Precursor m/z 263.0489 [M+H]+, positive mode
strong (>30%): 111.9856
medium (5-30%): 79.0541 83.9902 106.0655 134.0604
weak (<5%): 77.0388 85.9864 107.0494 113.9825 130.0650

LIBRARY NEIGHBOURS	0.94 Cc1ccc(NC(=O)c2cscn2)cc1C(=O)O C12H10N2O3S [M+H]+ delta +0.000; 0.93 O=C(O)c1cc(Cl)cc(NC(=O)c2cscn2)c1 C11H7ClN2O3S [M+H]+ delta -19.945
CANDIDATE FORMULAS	C12H10N2O3S (+1.6 ppm), C9H14ClF3OS (+3.9 ppm), C13H3FN6 (+5.0 ppm), C6H12F2N2O5S (-7.2 ppm), C12H13ClF2S (+8.3 ppm); 45 CHNOPSFCl formulas within 10 ppm
FORMULA	C12H10N2O3S
FRAGMENTS	111.9856 C4H2NOS+, 106.0655 C7H8N+, 83.9902 C3H2NS+
DIAGNOSTIC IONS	77.0388 = phenyl
RDBE	9
SMILES	Cc1ccc(C(=O)O)cc1NC(=O)c1cscn1
INSTRUMENT	Bruker timsTOF Pro 2
COLLISION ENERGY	40 eV
CCS	157.3
